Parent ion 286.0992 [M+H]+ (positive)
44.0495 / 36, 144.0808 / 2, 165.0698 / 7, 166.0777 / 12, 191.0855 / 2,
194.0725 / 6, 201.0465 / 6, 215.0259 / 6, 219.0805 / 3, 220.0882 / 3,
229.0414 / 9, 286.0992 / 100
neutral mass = 285.0920
candidate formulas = C16H16NO2P (+0.2 ppm), C17H16ClNO (-0.4 ppm), C9H18Cl2FN5 (-1.4 ppm), C12H13F2N3O3 (-2.0 ppm), C12H16ClF4N (+4.2 ppm); 16 CHNOPSFCl formulas within 5 ppm
formula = C17H16ClNO
fragments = 229.0414 C14H10ClO+, 194.0725 C11H13ClN+, 166.0777 C13H10+, 165.0698 C13H9+, 44.0495 C2H6N+
class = Organoheterocyclic compounds > Benzoxepines > Dibenzoxepines
name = Asenapine
smiles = CN1CC2c3ccccc3Oc3ccc(Cl)cc3C2C1
instrument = Orbitrap ID-X, MSn scans merged into one pseudo-MS2
collision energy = stepped or merged NCE 20/40/45/60
